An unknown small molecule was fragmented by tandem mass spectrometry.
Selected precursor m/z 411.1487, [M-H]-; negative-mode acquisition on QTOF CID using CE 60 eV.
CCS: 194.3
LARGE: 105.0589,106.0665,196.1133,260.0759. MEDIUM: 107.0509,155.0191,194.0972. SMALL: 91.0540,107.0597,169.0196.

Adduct [M-H]- -> M = 411.1487 + 1.0073 = 412.1560 Da
Formula: C21H24N4O3S, -2.3 ppm, RDBE 12 (one of 158 candidates at 10 ppm).
Fragment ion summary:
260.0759 C14H14NO2S-, loss of C7H9N3O
155.0191 C7H7O2S-, loss of C14H16N4O
106.0665 C7H8N-, loss of C14H15N3O3S
105.0589 C7H7N-, loss of C14H16N3O3S
Bond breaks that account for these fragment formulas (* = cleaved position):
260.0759 *N(c1ccc(C)cc1)S(=O)(=O)c1ccc(C)cc1
155.0191 *S(=O)(=O)c1ccc(C)cc1
106.0665 *N(*)c1ccc(C)cc1
105.0589 *N(*)c1ccc(C)cc1
The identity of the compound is Cc1ccc(N(CCC(=O)Nc2cnn(C)c2)S(=O)(=O)c2ccc(C)cc2)cc1, formula C21H24N4O3S.
